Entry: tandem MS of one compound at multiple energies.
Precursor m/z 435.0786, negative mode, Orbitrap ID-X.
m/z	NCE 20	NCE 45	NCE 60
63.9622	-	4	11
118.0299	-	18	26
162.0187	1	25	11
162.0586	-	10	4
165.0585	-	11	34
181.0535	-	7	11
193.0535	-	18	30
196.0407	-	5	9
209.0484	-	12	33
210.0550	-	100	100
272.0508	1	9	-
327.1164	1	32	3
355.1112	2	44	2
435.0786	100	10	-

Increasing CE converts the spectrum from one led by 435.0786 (C20H20ClN2O5S-) to one led by 210.0550 (C13H8NO2-).
Adduct: [M-H]-
Fragments: 355.1112 C19H19N2O3S-; 210.0550 C13H8NO2-; 162.0586 C6H12NO2S-; 162.0187 C8H4NO3-; 118.0299 C7H4NO-; 63.9622 O2S-
Formula: C20H21ClN2O5S
Smiles: O=C(Nc1ccccc1C(=O)O)c1cc(S(=O)(=O)N2CCCCCC2)ccc1Cl
